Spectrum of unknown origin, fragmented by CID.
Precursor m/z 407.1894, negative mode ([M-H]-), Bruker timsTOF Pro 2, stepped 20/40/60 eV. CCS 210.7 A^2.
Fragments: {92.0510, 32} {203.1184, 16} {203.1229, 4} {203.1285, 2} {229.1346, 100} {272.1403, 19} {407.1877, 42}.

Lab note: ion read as [M-H]-, so M = 407.1894 + 1.0073 = 408.1967 Da.
106 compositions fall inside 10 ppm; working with C23H25FN4O2 (+1.3 ppm; RDBE 13).
Formulas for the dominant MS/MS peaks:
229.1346 C14H17N2O-, loss of C9H7FN2O
203.1184 C12H15N2O-, loss of C11H9FN2O
92.0510 C6H6N-, loss of C17H18FN3O2
Cleavage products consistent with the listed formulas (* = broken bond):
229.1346 *C(C)N1CCCC(C(=O)Nc2ccccc2)C1
203.1184 *N1CCCC(C(=O)Nc2ccccc2)C1
92.0510 *Nc1ccccc1
Record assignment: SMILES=Cc1ccc(-c2noc(C(C)N3CCCC(C(=O)Nc4ccccc4)C3)n2)cc1F; formula=C23H25FN4O2
